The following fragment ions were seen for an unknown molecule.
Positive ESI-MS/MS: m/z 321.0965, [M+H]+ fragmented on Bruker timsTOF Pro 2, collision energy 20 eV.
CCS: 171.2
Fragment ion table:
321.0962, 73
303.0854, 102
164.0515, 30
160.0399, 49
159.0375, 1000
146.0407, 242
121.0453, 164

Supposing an [M+H]+ ion, M works out to 321.0965 - 1.0073 = 320.0892 Da.
10 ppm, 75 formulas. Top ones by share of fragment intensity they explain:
C10H9FN10O2 -0.5 ppm, 100%
C12H12F4N4O2 -1.3 ppm, 100%
C11H13N8O2P -2.1 ppm, 100%
C15H11F3N4O +2.3 ppm, 100%
C13H16F3N2O2P -2.9 ppm, 100%
Fragment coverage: C15H11F3N4O equals C10H9FN10O2. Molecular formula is C15H11F3N4O (+2.3 ppm, RDBE 11).
Formulas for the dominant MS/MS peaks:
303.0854 C15H10F3N4+, loss of water (H2O)
121.0453 C8H6F+, loss of C7H6F2N4O
So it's Cn1nc(-c2nc(C3Cc4ccc(F)cc43)no2)cc1C(F)F, which fits C15H11F3N4O.
